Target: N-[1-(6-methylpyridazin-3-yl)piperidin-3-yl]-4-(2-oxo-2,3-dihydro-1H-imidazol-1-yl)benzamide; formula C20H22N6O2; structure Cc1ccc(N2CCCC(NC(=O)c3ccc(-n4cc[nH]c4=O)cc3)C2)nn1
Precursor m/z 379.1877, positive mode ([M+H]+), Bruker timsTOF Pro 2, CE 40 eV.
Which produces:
strong (>30%): 187.051
medium (5-30%): 176.119 159.056
weak (<5%): 270.125 148.088 122.072
